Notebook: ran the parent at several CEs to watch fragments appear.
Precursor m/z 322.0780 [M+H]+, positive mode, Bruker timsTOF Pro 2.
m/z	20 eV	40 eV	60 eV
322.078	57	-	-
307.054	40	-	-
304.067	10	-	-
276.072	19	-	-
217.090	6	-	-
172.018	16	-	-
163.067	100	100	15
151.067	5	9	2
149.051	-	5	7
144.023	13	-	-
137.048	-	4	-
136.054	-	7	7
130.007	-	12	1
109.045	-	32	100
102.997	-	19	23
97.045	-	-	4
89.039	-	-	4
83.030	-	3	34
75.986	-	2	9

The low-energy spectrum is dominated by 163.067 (C9H8FN2+), the high-energy spectrum by 109.045 (C7H6F+).
Formula	C13H12FN5O2S
Smiles	Cc1ccc(-c2noc(Cn3cnnc3S(C)=O)n2)cc1F
Name	3-(3-fluoro-4-methylphenyl)-5-[(3-methanesulfinyl-4H-1,2,4-triazol-4-yl)methyl]-1,2,4-oxadiazole
